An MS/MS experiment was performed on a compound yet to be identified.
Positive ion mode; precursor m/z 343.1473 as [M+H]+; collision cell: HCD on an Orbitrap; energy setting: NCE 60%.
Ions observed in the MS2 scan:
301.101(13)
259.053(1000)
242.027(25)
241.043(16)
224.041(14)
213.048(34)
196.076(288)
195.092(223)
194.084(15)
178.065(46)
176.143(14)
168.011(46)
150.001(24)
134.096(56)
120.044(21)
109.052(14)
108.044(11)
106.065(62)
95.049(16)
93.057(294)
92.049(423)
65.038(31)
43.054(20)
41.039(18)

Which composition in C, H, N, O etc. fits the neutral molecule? C19H22N2O2S. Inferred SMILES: CC(C)c1cccc(C(C)C)c1NC1=NS(=O)(=O)c2ccccc21.
